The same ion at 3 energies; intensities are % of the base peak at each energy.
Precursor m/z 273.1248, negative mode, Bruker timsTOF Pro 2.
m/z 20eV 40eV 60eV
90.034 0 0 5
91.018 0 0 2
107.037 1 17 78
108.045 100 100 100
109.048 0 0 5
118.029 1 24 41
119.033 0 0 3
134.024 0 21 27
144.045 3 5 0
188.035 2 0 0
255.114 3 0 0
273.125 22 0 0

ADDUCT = [M-H]-
FRAGMENTS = 134.024 C7H4NO2-, 118.029 C7H4NO-, 108.045 C6H6NO-, 107.037 C6H5NO-
FORMULA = C15H18N2O3
SMILES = CC1(CNC(=O)CC2Oc3ccccc3NC2=O)CC1
